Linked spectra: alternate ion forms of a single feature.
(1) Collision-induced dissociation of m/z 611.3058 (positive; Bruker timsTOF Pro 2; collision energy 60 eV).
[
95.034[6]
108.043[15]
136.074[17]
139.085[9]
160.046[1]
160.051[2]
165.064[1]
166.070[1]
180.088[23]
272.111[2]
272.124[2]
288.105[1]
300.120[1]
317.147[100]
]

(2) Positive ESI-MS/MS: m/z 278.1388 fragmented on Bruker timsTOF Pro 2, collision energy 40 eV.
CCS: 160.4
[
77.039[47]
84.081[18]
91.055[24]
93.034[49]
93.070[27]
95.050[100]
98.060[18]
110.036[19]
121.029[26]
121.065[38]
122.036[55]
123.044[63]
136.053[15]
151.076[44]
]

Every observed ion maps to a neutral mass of 294.1583 from 611.3058 as [2M+Na]+; 294.1581 from 278.1388 as [M+H-NH3]+.
Question: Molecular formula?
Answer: C15H22N2O4
Question: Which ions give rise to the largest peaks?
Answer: from the [M+H-NH3]+ precursor, 123.044 C7H7O2+; 122.036 C7H6O2+; 95.050 C6H7O+; 93.034 C6H5O+; 77.039 C6H5+
Question: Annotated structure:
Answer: CCOc1ccccc1OCC(=O)NCC(C)(C)C(N)=O
